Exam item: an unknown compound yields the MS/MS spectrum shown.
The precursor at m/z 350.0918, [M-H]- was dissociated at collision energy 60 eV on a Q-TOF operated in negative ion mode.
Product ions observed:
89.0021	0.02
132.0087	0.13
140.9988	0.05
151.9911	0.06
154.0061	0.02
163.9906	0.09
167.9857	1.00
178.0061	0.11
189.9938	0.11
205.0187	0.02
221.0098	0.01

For [M-H]- the neutral molecule weighs 350.0918 + 1.0073 = 351.0991.
Formula: C16H18ClN3O4, +1.4 ppm, RDBE 9 (one of 93 candidates at 10 ppm).
Product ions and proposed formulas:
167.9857 C7H3ClNO2-, loss of C9H14N2O2
163.9906 C8H3ClNO-, loss of C8H14N2O3
151.9911 C7H3ClNO-, loss of C9H14N2O3
132.0087 C7H2NO2-, loss of C9H15ClN2O2
Product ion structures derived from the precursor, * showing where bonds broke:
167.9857 *Oc1ccc(NC(*)=O)cc1Cl
151.9911 *C(=O)Nc1ccc(*)c(Cl)c1
Pretty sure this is c1cc(NC(=O)c2cc(C(=O)O)nn2C)cc(Cl)c1OCC(C)C - formula checks out as C16H18ClN3O4.
